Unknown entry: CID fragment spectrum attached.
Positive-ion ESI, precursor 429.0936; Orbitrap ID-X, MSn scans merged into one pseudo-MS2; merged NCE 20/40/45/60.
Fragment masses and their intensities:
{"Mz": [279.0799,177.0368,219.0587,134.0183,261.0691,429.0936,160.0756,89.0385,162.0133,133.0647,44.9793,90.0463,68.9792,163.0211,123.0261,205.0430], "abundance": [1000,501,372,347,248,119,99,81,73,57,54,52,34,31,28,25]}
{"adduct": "[M+H]+", "neutral_mass": "428.0864", "precursor_ion": "C21H21N2O4S2+", "fragments": "279.0799 C13H15N2O3S+, 261.0691 C13H13N2O2S+, 219.0587 C11H11N2OS+, 134.0183 C8H6S+, 90.0463 C7H6+, 89.0385 C7H5+, 44.9793 CHS+", "formula": "C21H20N2O4S2", "rdbe": "13", "groups": "carboxylic acid, amide, methoxy, thioether, benzene ring, thiazole", "smiles": "COc1ccc(-c2nc(NC(=O)CSc3ccccc3)sc2CCC(=O)O)cc1"}
